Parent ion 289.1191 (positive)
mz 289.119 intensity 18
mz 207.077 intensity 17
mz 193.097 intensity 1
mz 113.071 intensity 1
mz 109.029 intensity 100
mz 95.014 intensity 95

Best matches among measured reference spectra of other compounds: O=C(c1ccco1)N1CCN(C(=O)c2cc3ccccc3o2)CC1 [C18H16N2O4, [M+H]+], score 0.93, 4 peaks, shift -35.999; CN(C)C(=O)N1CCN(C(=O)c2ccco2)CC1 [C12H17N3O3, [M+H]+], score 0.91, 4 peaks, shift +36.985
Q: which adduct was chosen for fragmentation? [M+H]+
MONOISOTOPIC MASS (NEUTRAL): 288.1110
Which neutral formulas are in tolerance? C15H16N2O4 (+2.8 ppm), C14H21ClO4 (-3.5 ppm), C10H17ClN6O2 (+5.8 ppm), C9H17N6O3P (+6.4 ppm), C14H19F2O2P (+9.5 ppm); 38 CHNOPSFCl formulas within 10 ppm
State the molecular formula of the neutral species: C15H16N2O4
What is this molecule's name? 1-(furan-3-carbonyl)-4-(5-methylfuran-2-carbonyl)piperazine
Structure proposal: Cc1ccc(C(=O)N2CCN(C(=O)c3ccoc3)CC2)o1
MS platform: Bruker timsTOF Pro 2
Collision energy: stepped 20/40/60 eV
